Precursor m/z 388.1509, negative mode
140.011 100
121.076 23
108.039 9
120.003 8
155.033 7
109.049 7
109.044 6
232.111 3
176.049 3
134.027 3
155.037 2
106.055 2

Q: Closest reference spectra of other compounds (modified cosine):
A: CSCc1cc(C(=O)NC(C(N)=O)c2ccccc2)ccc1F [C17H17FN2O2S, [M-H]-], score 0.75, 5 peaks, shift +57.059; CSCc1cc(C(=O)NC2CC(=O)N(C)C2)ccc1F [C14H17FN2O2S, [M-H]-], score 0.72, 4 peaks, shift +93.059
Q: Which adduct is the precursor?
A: [M-H]-
Q: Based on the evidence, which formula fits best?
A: C20H24FN3O2S
Q: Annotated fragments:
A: 140.011 C7H5FS-, 121.076 C7H9N2-, 108.039 C7H5F-
Q: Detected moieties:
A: amide; thioether; benzene ring; pyrazole; aryl fluoride
Q: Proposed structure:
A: CSCc1cc(C(=O)NC2CCOC2c2cnn(CC3CC3)c2)ccc1F
Q: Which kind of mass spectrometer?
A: Bruker timsTOF Pro 2
Q: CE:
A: 60 eV
Q: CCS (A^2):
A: 201.2
